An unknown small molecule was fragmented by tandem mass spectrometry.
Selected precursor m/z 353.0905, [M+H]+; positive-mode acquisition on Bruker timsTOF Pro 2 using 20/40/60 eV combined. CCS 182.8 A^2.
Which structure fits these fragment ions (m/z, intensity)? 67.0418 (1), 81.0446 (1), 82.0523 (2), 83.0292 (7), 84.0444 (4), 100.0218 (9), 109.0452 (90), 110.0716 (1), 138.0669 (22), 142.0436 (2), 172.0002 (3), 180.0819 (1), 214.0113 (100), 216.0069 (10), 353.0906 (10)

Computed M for [M+H]+: 353.0905 - 1.0073 = 352.0832
Accurate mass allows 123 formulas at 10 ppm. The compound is C15H17FN4OS2 (+1.3 ppm, 9 rings plus double bonds).
Here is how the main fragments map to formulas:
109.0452 C7H6F+, loss of C8H12N4OS2; fluorobenzyl
100.0218 C4H6NS+, loss of C11H12FN3OS
84.0444 C4H6NO+, loss of C11H12FN3S2
Substructures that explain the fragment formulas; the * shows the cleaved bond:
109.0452 *Cc1ccc(F)cc1
84.0444 *CC(=O)N(C)C*
Result: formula C15H17FN4OS2, SMILES C=CCNc1nnc(SCC(=O)N(C)Cc2ccc(F)cc2)s1
